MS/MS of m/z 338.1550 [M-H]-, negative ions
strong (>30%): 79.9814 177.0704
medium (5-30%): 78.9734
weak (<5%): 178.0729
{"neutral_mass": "339.1617", "candidate_formulas": "C14H19F2N7O (+1.1 ppm), C16H25N3O3S (+1.8 ppm), C11H26ClN7OS (+4.3 ppm); 41 CHNOPSFCl formulas within 10 ppm", "formula": "C16H25N3O3S", "precursor_ion": "C16H24N3O3S-", "fragments": "177.0704 C6H13N2O2S-; 79.9814 H2NO2S-; 78.9734 HNO2S-", "groups": "sulfonamide; urea; benzene ring; piperidine", "smiles": "CCc1ccccc1CNC(=O)N1CCC(CS(N)(=O)=O)CC1", "instrument": "Bruker timsTOF Pro 2", "collision_energy": "40 eV", "ccs": "190.7"}
